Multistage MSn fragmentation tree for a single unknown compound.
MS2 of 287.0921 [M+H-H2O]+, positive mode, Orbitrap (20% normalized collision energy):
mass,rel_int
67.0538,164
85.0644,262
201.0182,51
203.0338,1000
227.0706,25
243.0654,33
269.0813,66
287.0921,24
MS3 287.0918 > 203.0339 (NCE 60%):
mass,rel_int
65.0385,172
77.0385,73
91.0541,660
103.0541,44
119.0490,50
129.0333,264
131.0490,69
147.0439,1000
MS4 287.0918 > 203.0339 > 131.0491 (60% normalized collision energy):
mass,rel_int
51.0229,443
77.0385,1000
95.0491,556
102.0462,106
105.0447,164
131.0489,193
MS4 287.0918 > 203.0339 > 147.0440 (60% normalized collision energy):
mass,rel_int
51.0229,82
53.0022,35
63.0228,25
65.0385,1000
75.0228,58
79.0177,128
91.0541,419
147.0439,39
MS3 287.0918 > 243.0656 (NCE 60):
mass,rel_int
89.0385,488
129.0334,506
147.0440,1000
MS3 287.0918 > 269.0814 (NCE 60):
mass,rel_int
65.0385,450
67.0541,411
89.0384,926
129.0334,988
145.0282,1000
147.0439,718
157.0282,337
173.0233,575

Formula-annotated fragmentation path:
C16H15O5+ -(C5H8O)-> C11H7O4+ -(C2O2)-> C9H7O2+
C16H15O5+ -(C2H4O)-> C14H11O4+
C16H15O5+ -(H2O)-> C16H13O4+
Question: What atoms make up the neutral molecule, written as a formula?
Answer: C16H16O6
Question: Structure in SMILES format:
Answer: CC(C)(O)C(O)COc1c2occc2cc2ccc(=O)oc12
Question: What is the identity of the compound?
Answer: Heraclenol
